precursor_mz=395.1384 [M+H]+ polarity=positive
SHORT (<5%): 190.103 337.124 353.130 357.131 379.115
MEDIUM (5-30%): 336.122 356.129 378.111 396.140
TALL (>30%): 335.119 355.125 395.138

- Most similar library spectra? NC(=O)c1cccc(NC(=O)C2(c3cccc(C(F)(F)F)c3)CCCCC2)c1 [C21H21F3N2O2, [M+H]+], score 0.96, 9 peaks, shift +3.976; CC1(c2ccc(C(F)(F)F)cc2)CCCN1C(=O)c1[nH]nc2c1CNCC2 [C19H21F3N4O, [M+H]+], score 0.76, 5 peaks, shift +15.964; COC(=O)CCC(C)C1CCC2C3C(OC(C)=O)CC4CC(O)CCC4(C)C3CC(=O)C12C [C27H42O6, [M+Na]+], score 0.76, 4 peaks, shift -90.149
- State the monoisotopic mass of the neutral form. 394.1304
- Chemical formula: C20H18F4N2O2
- Major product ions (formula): 378.111 C20H16F4NO2+, 355.125 C20H17F2N2O2+, 335.119 C20H16FN2O2+
- Identify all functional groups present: amide, benzene ring, trifluoromethyl, aryl fluoride
- Elucidated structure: NC(=O)c1cc(NC(=O)C2(c3cccc(C(F)(F)F)c3)CCCC2)ccc1F
- Instrument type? Bruker timsTOF Pro 2
- Collision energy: 20 eV
- Collision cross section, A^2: 195.5
